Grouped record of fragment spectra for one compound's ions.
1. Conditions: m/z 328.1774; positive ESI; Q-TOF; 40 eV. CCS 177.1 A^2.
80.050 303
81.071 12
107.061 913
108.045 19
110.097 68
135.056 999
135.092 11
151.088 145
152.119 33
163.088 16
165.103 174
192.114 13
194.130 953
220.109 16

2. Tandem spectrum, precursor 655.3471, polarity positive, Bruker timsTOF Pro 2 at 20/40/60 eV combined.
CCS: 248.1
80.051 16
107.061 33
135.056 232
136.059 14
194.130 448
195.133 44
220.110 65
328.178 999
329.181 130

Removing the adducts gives 327.1701 from 328.1774 as [M+H]+; 327.1699 from 655.3471 as [2M+H]+.
{"formula": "C17H21N5O2", "fragments": "from the [2M+H]+ precursor, 328.178 C17H22N5O2+; 220.110 C11H14N3O2+; 194.130 C10H16N3O+; 135.056 C7H7N2O+; 107.061 C6H7N2+", "smiles": "Cc1nnc(C23CCCC2CN(C(=O)c2c[nH]nc2C2CC2)C3)o1"}
